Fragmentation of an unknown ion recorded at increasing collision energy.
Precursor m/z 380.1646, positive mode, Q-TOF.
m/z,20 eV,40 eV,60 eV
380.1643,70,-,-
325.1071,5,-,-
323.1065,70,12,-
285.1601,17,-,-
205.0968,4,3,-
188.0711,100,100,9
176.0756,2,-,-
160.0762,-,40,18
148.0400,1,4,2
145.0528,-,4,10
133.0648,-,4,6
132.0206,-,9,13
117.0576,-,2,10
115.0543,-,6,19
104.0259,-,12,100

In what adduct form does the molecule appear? [M+H]+. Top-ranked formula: C18H25N3O4S. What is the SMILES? CS(=O)(=O)NC1CCCCC1NC(=O)c1ccc(C(=O)NC2CC2)cc1.
